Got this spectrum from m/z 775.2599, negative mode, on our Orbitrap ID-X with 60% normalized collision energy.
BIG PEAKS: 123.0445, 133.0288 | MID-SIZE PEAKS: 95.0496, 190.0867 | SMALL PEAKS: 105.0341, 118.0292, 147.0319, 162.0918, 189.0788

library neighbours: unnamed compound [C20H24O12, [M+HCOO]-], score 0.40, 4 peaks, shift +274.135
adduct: [M+Cl]-
formula: C37H48N4O8S2
fragments: 190.0867 C11H12NO2-, 162.0918 C10H12NO-, 118.0292 C7H4NO-, 95.0496 C6H7O-
rdbe: 16
class: Carboxylic acids and derivatives / Amino acids, peptides, and analogues
smiles: CCCCC1(CCCC)CN(c2ccccc2)c2cc(SC)c(OCC(=O)NC(C(=O)NC(CC)C(=O)O)c3ccc(O)cc3)cc2S(=O)(=O)N1
name: Odevixibat
